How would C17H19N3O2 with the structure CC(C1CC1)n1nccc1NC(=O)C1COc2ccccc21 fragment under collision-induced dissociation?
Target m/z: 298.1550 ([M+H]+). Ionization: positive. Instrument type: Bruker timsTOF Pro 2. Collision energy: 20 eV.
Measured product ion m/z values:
DOMINANT: 298.155 [C17H20N3O2+] 230.093 [C12H12N3O2+]. INTERMEDIATE: 159.044 119.050 [C8H7O+] 84.056 [C3H6N3+] 69.070 [C5H9+]. MINOR: 242.093 [C13H12N3O2+] 240.102 212.082 [C12H10N3O+] 152.119 [C8H14N3+] 96.056 [C4H6N3+] 94.040 [C4H4N3+].
Collision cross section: 168.8
